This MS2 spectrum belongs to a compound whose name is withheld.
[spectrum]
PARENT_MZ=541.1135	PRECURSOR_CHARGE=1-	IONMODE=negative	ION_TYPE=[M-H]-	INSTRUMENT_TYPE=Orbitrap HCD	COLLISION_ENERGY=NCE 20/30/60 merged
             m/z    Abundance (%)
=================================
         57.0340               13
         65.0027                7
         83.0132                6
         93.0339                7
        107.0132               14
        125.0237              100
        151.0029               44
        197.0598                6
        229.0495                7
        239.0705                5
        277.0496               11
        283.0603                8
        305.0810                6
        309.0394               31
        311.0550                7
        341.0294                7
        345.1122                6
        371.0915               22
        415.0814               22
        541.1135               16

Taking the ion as [M-H]-, the neutral mass is 541.1135 + 1.0073 = 542.1208 Da.
Considering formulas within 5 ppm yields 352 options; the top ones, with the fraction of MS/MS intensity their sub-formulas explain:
C20H20F2N6O10 -0.2 ppm, 100%
C28H24F2O7S -0.6 ppm, 100%
C24H15FN10O5 -0.6 ppm, 100%
C25H23ClN4O8 +0.6 ppm, 100%
C30H22O10 -1.0 ppm, 100%
Fragment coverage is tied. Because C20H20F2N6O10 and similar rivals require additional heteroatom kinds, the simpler C30H22O10 is chosen (-1.0 ppm; RDBE 20).
Going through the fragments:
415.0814 C24H15O7-, loss of C6H6O3
371.0915 C23H15O5-, loss of C7H6O5
309.0394 C17H9O6-, loss of C13H12O4
151.0029 C7H3O4-, loss of C23H18O6
125.0237 C6H5O3-, loss of C24H16O7
107.0132 C6H3O2-, loss of C24H18O8
57.0340 C3H5O-, loss of C27H16O9
The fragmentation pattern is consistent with O=C1c2c(O)cc(O)cc2OC(c2ccc(O)cc2)C1C1C(=O)c2c(O)cc(O)cc2OC1c1ccc(O)cc1, formula C30H22O10.
Stereoisomers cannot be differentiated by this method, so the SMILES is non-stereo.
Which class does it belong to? Phenylpropanoids and polyketides > Flavonoids > Biflavonoids and polyflavonoids
